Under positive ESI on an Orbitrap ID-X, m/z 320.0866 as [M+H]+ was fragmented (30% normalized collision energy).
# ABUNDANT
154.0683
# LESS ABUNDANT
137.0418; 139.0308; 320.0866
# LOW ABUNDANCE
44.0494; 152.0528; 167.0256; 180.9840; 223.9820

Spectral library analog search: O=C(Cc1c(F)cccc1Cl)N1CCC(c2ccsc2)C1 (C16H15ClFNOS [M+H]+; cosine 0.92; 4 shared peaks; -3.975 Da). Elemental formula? C17H18ClNOS. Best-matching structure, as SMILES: O=C(CCc1cccc(Cl)c1)N1CCC(c2ccsc2)C1.
